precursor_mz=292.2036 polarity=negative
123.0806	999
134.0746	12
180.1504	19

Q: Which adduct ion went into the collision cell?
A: [M-H]-
Q: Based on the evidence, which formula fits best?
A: C16H27N3O2
Q: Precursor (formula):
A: C16H26N3O2-
Q: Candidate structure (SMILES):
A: CC(C)Cn1ncc(NC(=O)C(O)C2CCC2)c1C(C)C
Q: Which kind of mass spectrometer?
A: Bruker timsTOF Pro 2
Q: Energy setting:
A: 40 eV
Q: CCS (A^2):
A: 178.6
